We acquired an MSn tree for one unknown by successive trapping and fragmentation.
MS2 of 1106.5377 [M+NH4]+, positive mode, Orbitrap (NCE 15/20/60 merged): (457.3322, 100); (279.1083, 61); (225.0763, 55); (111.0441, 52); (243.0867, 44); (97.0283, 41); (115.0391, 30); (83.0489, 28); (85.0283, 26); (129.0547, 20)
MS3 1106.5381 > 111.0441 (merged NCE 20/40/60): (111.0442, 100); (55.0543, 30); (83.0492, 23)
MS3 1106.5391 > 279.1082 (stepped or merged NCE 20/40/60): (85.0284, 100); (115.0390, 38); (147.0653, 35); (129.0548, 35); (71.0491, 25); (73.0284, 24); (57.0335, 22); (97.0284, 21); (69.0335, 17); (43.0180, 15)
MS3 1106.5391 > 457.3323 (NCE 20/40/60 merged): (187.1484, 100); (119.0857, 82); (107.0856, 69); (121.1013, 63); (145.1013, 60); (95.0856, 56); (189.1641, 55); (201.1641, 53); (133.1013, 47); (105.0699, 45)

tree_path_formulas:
C52H84NO24+ -(C41H65NO16)-> C11H19O8+
Top-ranked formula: C52H80O24
Structure, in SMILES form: C1OC(OC(=O)C23CCC(C)(C)CC2C2=CCC4C5(C)CC(O)C(OC6OC(C(=O)O)C(O)C(O)C6O)C(C)(C(=O)O)C5CCC4(C)C2(C)CC3)C(OC2OC(C)C(OC3OCC(O)C(O)C3O)C(O)C2O)C(O)C1O
Name: 3-GluA-28-Xyl(1-4)Rha(1-2)Ara Medicagenic acid (NMR)
Found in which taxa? Medicago truncatula, Medicago sativa, among others
